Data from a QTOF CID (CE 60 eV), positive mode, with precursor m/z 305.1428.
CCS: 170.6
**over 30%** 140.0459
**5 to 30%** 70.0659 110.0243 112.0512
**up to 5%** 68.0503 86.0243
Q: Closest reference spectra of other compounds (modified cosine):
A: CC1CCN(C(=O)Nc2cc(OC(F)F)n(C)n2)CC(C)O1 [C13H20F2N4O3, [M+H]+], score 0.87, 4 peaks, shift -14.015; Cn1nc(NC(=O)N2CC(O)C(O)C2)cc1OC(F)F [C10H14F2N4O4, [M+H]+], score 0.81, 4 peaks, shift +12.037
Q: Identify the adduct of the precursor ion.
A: [M+H]+
Q: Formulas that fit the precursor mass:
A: C12H18F2N4O3 (+2.7 ppm), C12H21FN4O2S (-4.6 ppm), C15H17FN4O2 (+6.5 ppm), C9H22F2N4O3S (-8.4 ppm); 31 CHNOPSFCl formulas within 10 ppm
Q: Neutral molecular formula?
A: C12H18F2N4O3
Q: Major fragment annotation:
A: 140.0459 C5H6N3O2+; 70.0659 C4H8N+; 68.0503 C4H6N+
Q: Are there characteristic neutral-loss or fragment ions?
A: 70.0659 = pyrrolinium (proline/pyrrolidine immonium)
Q: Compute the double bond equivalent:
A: 5
Q: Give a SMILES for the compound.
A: CCOC1CCN(C(=O)Nc2cc(OC(F)F)n(C)n2)C1
Q: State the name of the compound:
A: (3S)-N-[5-(difluoromethoxy)-1-methyl-1H-pyrazol-3-yl]-3-ethoxypyrrolidine-1-carboxamide
